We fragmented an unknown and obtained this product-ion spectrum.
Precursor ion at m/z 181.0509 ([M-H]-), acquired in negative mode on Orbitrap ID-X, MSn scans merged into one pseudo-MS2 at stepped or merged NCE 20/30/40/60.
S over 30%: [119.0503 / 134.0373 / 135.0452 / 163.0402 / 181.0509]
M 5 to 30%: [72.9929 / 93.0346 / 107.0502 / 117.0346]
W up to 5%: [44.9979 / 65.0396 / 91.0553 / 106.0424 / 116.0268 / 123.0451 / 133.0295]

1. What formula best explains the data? C9H10O4
2. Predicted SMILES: O=C(O)C(O)Cc1ccc(O)cc1
3. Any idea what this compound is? (+-)-3-(4-Hydroxyphenyl)lactic acid
4. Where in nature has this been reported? Homo sapiens
